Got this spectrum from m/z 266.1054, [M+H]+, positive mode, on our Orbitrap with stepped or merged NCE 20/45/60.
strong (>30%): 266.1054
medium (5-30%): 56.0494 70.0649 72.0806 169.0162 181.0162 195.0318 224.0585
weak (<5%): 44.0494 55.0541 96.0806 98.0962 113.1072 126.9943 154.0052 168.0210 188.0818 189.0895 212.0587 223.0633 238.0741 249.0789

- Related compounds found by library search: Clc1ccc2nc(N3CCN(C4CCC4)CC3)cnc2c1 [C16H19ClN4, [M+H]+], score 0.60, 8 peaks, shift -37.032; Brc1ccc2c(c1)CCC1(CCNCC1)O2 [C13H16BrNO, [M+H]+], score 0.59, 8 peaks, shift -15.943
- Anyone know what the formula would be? C13H16ClN3O
- Canonical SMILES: CC1CCN(c2nc3cc(Cl)ccc3o2)CCN1
